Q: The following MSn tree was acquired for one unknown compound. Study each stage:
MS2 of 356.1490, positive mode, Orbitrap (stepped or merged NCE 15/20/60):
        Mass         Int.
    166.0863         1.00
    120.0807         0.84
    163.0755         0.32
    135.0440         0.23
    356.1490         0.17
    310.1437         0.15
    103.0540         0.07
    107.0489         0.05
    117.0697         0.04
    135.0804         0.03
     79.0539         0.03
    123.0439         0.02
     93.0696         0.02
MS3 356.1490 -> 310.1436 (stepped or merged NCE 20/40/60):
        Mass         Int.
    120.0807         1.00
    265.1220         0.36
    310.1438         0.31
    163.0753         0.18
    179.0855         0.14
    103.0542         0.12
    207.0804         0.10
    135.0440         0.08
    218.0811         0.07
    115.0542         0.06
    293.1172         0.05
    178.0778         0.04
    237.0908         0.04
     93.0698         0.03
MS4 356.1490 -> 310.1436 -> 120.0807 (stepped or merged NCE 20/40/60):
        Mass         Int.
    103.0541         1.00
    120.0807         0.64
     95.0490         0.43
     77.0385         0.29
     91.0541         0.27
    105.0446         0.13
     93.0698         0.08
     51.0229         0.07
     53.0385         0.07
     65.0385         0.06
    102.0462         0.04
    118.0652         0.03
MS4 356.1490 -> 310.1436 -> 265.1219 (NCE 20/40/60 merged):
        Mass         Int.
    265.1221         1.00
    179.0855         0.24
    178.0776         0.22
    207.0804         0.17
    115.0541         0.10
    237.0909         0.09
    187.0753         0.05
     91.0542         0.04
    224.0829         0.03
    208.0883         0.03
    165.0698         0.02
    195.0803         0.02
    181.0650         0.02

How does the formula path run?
C20H22NO5+ -(CH2O2)-> C19H20NO3+ -(C11H10O3)-> C8H10N+
C20H22NO5+ -(CH2O2)-> C19H20NO3+ -(CH3NO)-> C18H17O2+
Ion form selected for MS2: [M+H]+
Formula: C20H21NO5
What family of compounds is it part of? Organic acids and derivatives / Carboxylic acids and derivatives
Structural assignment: O=C(Cc1ccc2c(c1)OCCCO2)NC(Cc1ccccc1)C(=O)O
